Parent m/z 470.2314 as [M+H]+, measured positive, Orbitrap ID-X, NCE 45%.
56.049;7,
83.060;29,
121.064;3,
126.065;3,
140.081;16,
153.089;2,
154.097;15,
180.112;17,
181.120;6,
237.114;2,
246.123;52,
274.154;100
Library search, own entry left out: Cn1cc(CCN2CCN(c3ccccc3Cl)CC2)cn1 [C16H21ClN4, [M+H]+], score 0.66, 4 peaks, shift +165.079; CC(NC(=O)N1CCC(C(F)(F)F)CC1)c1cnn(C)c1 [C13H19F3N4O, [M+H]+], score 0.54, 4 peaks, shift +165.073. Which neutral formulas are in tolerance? C17H36ClN7O4S (+0.7 ppm), C25H32ClN5O2 (-0.7 ppm), C15H35N9O4S2 (-2.6 ppm), C21H33FN5O4P (-2.8 ppm), C18H37ClN5O5P (+4.3 ppm); 78 CHNOPSFCl formulas within 5 ppm. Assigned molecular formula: C25H32ClN5O2. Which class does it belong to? Piperazines. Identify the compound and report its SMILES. CCc1nn(CCCN2CCN(c3cccc(Cl)c3)CC2)c(=O)n1CCOc1ccccc1. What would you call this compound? nefazodone.
